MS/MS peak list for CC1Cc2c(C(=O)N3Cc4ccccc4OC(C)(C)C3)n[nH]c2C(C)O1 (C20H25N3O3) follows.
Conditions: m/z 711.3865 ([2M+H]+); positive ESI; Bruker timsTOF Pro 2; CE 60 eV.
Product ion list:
# dominant, >30%
179.0819 250.1553
# intermediate, 5-30%
233.1280
# minor, <5%
72.0810 107.0495 161.0957
